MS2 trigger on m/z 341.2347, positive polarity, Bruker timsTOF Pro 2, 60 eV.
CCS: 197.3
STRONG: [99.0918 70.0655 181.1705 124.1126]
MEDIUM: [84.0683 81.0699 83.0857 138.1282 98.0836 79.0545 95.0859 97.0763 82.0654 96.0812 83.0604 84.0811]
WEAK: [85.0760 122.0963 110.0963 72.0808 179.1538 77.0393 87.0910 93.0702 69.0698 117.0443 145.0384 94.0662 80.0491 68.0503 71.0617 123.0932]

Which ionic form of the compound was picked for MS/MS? [M+H]+
Formula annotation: C20H28N4O
Substructure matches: amide; tertiary amine; nitrile; benzene ring; piperazine
Connectivity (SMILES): N#Cc1ccc(NC(=O)CCN2CCN(C3CCCCC3)CC2)cc1
